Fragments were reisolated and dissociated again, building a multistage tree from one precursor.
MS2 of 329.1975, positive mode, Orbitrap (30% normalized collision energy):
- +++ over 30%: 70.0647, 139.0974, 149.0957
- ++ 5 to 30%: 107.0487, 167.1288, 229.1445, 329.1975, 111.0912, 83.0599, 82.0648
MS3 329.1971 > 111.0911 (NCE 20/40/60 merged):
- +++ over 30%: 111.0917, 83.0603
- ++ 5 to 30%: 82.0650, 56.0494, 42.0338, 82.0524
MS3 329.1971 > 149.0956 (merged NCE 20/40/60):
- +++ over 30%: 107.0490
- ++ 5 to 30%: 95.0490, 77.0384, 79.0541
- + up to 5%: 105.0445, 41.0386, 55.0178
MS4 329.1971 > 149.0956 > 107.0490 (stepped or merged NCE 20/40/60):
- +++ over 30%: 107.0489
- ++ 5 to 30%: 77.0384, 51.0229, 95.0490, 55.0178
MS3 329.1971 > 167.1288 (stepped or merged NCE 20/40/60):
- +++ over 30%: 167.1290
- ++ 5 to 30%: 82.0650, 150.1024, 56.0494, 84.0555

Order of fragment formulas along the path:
C18H25N4O2+ -(C8H12N4O)-> C10H13O+ -(C3H6)-> C7H7O+
C18H25N4O2+ -(C10H10O2)-> C8H15N4+
ADDUCT	[M+H]+
FORMULA	C18H24N4O2
SMILES	CCCOc1ccc(CCC(=O)N2CCC(n3ccnn3)C2)cc1
